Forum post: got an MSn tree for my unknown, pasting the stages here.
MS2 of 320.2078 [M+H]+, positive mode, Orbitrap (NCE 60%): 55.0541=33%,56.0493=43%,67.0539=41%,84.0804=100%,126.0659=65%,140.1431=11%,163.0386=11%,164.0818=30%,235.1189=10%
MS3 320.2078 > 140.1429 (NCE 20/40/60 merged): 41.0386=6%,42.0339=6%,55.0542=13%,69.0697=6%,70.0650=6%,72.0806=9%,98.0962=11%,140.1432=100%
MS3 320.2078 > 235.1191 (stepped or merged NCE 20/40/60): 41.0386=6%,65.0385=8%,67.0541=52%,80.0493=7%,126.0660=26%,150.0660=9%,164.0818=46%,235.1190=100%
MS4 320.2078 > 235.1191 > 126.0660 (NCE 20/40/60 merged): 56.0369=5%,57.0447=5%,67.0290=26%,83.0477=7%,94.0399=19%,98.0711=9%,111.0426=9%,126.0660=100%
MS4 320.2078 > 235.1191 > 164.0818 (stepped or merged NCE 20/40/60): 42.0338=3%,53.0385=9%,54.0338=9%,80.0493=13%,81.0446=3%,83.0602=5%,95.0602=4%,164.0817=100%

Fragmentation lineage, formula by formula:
C16H26N5O2+ -(C5H11N)-> C11H15N4O2+ -(C6H7NO)-> C5H8N3O+
C16H26N5O2+ -(C5H11N)-> C11H15N4O2+ -(C3H5NO)-> C8H10N3O+
{"formula": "C16H25N5O2", "name": "N-CYCLOPENTYL-4-[(3-METHOXYPYRAZIN-2-YL)AMINO]PIPERIDINE-1-CARBOXAMIDE", "smiles": "COc1nccnc1NC1CCN(C(=O)NC2CCCC2)CC1"}
